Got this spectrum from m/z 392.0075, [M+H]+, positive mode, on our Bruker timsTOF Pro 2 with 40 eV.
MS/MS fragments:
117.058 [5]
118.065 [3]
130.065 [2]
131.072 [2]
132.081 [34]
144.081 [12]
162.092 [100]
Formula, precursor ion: C16H15BrN3O2S+. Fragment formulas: 162.092 C10H12NO+, 144.081 C10H10N+, 132.081 C9H10N+. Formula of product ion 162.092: C10H12NO+. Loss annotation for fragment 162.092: C6H3BrN2OS. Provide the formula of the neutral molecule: C16H14BrN3O2S. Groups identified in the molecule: alcohol; aniline nitrogen; benzene ring; thiophene; aryl bromide. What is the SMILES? c1ccc2c(c1)C(CO)CN2Cc1nnc(-c2ccc(Br)s2)o1. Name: (1-{[5-(5-bromothiophen-2-yl)-1,3,4-oxadiazol-2-yl]methyl}-2,3-dihydro-1H-indol-3-yl)methanol.
